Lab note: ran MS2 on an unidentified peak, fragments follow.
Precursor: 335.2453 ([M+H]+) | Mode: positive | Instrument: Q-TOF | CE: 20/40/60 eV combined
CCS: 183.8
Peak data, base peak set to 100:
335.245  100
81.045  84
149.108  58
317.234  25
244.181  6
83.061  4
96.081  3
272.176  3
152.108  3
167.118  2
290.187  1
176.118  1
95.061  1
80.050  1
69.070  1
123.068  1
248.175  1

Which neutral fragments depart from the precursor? H2O (water) to 317.234. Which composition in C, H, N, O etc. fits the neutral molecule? C18H30N4O2. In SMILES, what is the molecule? CN(C)C(=O)CC1(O)CCCN(Cc2ccn(C3CCCC3)n2)C1.
